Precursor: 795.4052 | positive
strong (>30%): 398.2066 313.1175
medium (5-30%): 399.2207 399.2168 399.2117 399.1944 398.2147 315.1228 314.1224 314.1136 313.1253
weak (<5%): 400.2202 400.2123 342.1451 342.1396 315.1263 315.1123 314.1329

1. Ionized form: [2M+H]+
2. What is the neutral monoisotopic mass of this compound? 397.2002
3. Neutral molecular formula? C22H27N3O4
4. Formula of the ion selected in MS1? C44H55N6O8+
5. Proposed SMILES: COc1cc(OC)cc(-c2cccc(NC(=O)C3CC(=O)N(C(C)(C)C)C3)n2)c1
6. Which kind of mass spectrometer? Bruker timsTOF Pro 2
7. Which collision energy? 40 eV
8. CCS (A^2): 273.1
